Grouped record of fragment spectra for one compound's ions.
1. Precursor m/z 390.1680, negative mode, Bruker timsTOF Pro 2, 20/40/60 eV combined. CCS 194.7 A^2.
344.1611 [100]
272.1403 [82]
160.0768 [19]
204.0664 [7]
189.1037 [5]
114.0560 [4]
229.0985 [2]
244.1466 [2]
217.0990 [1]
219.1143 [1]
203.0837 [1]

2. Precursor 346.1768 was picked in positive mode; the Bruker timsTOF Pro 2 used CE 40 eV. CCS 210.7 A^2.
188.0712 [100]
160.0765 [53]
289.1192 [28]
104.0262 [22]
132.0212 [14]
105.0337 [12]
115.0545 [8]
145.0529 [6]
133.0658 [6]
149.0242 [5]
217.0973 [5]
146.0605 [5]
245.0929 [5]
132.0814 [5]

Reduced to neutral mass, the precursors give 345.1698 from 390.1680 as [M+HCOO]-, 345.1695 from 346.1768 as [M+H]+.
Formula	C18H23N3O4
Fragments	from the [M+H]+ precursor, 289.1192 C15H17N2O4+, 188.0712 C11H10NO2+, 160.0765 C10H10NO+, 145.0529 C9H7NO+, 105.0337 C7H5O+
Smiles	CC(O)C(=O)N1CCN(C(=O)c2ccc(C(=O)NC3CC3)cc2)CC1
